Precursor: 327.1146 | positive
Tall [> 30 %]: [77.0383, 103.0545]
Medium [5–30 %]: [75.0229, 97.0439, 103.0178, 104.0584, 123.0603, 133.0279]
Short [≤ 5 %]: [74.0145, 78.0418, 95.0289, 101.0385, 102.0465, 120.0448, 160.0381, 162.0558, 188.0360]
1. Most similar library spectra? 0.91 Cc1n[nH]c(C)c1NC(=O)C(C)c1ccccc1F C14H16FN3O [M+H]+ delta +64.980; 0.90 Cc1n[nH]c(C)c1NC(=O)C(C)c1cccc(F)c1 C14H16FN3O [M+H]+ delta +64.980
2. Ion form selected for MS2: [M+H]+
3. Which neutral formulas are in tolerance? C11H15FN8OS (-0.1 ppm), C11H21ClFN4O2P (-0.4 ppm), C18H15FN2O3 (+2.0 ppm), C15H19ClF4O (+3.9 ppm); 64 CHNOPSFCl formulas within 10 ppm
4. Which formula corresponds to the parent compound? C18H15FN2O3
5. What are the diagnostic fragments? 77.0383 = phenyl
6. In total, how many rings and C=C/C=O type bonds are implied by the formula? 12
7. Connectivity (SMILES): CC(NC(=O)c1ccc2c(c1)C(=O)N(C)C2=O)c1cccc(F)c1
8. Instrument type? Bruker timsTOF Pro 2
9. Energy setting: 60 eV
10. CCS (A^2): 181.3
